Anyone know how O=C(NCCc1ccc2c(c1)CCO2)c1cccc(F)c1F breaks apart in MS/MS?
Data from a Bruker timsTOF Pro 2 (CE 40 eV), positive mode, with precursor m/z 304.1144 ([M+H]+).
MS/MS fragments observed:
91.0553 21, 107.0501 10, 108.0460 10, 119.0864 17, 128.0634 9, 132.0579 9, 141.0165 10, 147.0815 100
